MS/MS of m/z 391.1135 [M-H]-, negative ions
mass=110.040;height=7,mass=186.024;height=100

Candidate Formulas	C19H21FN2O4S (+0.4 ppm), C12H16ClF3N10 (+2.0 ppm), C13H22FN6O3PS (+3.1 ppm), C15H27ClF2O5S (-7.1 ppm), C16H22ClF5O3 (+7.7 ppm); 163 CHNOPSFCl formulas within 10 ppm
Formula	C19H21FN2O4S
Fragments	110.040 C6H5FN-
Smiles	COc1ccc(S(=O)(=O)N2CCC(C(=O)Nc3ccc(F)cc3)CC2)cc1
Name	N-(4-fluorophenyl)-1-(4-methoxybenzenesulfonyl)piperidine-4-carboxamide
Instrument	Bruker timsTOF Pro 2
Collision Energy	40 eV
Ccs	200.7
